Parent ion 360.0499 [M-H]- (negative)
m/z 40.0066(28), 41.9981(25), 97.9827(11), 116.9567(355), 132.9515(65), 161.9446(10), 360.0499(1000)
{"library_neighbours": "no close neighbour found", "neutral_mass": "361.0573", "formula": "C15H20ClNO3S2", "precursor_ion": "C15H19ClNO3S2-", "fragments": "116.9567 C4H2ClS-", "smiles": "O=C(NS(=O)(=O)c1sccc1Cl)C1CCC2CCCCC2C1", "instrument": "Orbitrap ID-X", "collision_energy": "NCE 20/45/60 merged"}
